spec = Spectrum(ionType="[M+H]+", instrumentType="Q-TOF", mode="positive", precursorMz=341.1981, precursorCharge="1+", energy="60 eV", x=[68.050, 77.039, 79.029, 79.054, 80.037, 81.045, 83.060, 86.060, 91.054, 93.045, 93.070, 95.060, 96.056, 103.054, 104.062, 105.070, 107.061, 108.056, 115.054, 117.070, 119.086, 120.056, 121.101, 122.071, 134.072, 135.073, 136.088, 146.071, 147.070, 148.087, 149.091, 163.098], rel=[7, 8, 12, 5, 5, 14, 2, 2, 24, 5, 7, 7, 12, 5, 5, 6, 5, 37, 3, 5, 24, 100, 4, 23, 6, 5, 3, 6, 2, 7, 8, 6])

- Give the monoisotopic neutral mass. 340.1899
- Elemental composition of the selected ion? C19H25N4O2+
- Assign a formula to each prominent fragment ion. 122.071 C6H8N3+, 120.056 C6H6N3+, 119.086 C9H11+, 108.056 C5H6N3+, 96.056 C4H6N3+, 91.054 C7H7+, 81.045 C4H5N2+, 79.029 C4H3N2+
- Assign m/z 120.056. C6H6N3+
- m/z 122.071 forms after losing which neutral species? C13H17NO2
- Fingerprint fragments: 77.039 = phenyl
- Predicted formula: C19H24N4O2
- How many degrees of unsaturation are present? 10
- Groups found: amide, aniline nitrogen, benzene ring, piperazine
- Molecular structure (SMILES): Cc1cc(C)c(OCC(=O)N2CCN(c3cnccn3)CC2)c(C)c1
